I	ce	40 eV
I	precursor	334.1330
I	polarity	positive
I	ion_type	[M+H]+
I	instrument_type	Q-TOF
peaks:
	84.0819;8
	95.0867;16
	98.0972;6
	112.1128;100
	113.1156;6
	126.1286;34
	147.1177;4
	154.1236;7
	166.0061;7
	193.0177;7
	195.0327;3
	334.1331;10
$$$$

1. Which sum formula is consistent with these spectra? C17H20ClN3O2
2. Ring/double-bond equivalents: 9
3. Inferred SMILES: CCC1CCCCN1C(=O)Cn1cnc2ccc(Cl)cc2c1=O
